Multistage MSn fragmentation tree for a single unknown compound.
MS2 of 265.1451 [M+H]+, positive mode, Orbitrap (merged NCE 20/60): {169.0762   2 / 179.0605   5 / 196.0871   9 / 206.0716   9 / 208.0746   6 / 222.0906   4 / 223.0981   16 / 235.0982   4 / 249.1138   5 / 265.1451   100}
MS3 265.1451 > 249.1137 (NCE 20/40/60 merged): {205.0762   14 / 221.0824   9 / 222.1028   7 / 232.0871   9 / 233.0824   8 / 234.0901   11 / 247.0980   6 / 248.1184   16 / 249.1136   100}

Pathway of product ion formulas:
C16H17N4+ -(CH4)-> C15H13N4+
Q: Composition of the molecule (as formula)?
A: C16H16N4
Q: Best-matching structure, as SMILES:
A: CC1CCc2nc(N)c(C#N)c(-c3cccnc3)c2C1
